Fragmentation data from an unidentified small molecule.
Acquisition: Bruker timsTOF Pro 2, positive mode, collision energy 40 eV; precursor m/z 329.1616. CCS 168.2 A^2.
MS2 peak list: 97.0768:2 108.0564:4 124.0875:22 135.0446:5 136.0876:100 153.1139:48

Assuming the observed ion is [M+H]+, M is 329.1616 - 1.0073 = 328.1543 Da.
Accurate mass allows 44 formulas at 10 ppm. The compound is C17H20N4O3 (+2.4 ppm, 10 rings plus double bonds).
Interpretation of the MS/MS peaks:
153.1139 C7H13N4+, loss of C10H8O3
136.0876 C7H10N3+, loss of C10H11NO3
135.0446 C8H7O2+, loss of C9H14N4O; methylenedioxybenzyl or methoxybenzoyl
124.0875 C6H10N3+, loss of C11H11NO3
108.0564 C5H6N3+, loss of C12H15NO3
These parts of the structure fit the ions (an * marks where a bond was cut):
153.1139 *NCCc1nnc2n1CCC2
136.0876 *CCc1nnc2n1CCC2
135.0446 *Cc1ccc2c(c1)OCO2
124.0875 *Cc1nnc2n1CCC2
Structure: O=C(CCc1ccc2c(c1)OCO2)NCCc1nnc2n1CCC2 (C17H20N4O3).
